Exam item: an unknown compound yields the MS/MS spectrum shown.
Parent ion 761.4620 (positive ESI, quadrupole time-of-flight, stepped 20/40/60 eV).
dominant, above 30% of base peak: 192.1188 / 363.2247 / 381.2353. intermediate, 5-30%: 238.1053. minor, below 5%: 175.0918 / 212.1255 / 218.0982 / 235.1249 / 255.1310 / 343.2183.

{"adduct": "[2M+H]+", "formula": "C21H30F2N2O2", "smiles": "CCC1(O)CCC(NC(=O)N2CCC(C(F)c3ccccc3F)CC2)CC1", "name": "N-(4-ethyl-4-hydroxycyclohexyl)-4-[fluoro(2-fluorophenyl)methyl]piperidine-1-carboxamide"}
